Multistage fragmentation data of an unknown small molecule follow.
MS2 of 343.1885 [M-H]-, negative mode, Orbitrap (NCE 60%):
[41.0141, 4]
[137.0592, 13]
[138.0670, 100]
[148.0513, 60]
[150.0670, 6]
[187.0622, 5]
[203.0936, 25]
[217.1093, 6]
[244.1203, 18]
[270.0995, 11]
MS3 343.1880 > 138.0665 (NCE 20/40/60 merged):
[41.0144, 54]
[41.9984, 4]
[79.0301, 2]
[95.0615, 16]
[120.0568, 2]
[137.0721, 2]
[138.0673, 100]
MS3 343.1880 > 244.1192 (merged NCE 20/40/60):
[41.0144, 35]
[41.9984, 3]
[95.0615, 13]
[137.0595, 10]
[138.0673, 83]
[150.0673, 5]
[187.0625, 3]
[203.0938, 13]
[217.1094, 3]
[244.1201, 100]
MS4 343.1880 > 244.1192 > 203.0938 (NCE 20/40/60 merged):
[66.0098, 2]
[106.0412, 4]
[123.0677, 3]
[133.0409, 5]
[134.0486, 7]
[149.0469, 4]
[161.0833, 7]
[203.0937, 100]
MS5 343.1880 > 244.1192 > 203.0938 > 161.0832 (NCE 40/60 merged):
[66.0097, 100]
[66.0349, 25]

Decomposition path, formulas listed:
C17H23N6O2- -(C5H9NO)-> C12H14N5O- -(C2H3N)-> C10H11N4O- -(C2H2O)-> C8H9N4-
{"formula": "C17H24N6O2", "smiles": "Cc1nc(-n2nc(C3CC3)cc2NC(=O)NC(C)(C)C)[nH]c(=O)c1C"}
